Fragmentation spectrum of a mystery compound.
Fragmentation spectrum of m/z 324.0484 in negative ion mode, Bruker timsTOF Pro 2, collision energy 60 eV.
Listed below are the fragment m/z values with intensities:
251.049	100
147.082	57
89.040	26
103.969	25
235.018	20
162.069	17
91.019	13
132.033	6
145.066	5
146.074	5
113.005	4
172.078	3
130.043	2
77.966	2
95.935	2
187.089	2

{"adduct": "[M-H]-", "formula": "C13H15N3O3S2", "smiles": "Cc1nnc(NS(=O)(=O)c2cccc3c2OC(C)(C)C3)s1"}
